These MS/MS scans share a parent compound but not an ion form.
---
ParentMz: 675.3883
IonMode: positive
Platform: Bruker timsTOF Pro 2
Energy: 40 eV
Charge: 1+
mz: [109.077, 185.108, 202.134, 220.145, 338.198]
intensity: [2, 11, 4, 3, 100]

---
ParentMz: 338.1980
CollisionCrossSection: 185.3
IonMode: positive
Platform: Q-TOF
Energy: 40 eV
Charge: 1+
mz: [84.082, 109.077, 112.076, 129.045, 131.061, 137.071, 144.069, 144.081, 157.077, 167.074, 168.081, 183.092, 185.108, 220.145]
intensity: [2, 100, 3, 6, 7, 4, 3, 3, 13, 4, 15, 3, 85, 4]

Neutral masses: 337.1905 from 675.3883 as [2M+H]+; 337.1907 from 338.1980 as [M+H]+.
1. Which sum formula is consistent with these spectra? C19H23N5O
2. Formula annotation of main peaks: from the [M+H]+ precursor, 185.108 C12H13N2+, 168.081 C12H10N+, 157.077 C10H9N2+, 131.061 C8H7N2+, 109.077 C6H9N2+
3. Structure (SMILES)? Cc1n[nH]c(C)c1CC(=O)NC1CCCN(c2ccccc2C#N)C1
